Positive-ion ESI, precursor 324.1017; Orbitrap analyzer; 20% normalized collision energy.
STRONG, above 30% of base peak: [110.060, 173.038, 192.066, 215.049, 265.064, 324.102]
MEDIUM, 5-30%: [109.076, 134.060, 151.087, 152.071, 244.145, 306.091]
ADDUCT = [M+H]+
NEUTRAL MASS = 323.0940
PRECURSOR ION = C14H18N3O4S+
FORMULA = C14H17N3O4S
GROUPS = amide; phenol; sulfonamide; benzene ring
SMILES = CC1=NS(=O)(=O)NC(C)=C1CCC(=O)Nc1ccc(O)cc1
